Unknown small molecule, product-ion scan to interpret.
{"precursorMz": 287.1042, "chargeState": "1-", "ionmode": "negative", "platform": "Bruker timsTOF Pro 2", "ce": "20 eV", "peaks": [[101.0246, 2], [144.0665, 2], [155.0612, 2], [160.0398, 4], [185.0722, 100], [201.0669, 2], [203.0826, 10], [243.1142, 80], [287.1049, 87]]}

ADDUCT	[M-H]-
NEUTRAL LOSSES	CO2 (carbon dioxide) to 243.1142
FORMULA	C15H16N2O4
RDBE	9
SMILES	O=C(O)CC1COCCN1C(=O)c1cccc2[nH]ccc12
